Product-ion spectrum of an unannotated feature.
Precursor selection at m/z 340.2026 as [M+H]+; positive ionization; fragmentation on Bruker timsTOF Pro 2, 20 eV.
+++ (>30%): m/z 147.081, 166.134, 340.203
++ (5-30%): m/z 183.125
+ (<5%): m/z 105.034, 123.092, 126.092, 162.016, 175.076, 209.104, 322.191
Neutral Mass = 339.1947
Formula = C20H25N3O2
Rdbe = 10
Smiles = O=C(N1CCC(Cc2ncc[nH]2)CC1)C1(c2ccccc2)CCCO1
Name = 4-[(1H-imidazol-2-yl)methyl]-1-(2-phenyloxolane-2-carbonyl)piperidine
